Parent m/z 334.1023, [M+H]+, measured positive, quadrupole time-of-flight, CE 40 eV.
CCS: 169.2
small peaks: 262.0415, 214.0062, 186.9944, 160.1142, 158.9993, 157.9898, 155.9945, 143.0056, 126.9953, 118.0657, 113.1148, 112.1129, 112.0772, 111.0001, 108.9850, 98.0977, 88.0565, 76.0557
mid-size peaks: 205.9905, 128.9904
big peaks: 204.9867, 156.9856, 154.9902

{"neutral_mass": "333.0943", "formula": "C15H18ClF2NO3", "smiles": "CCC1CN(C(=O)c2cc(Cl)ccc2OC(F)F)CCCO1"}
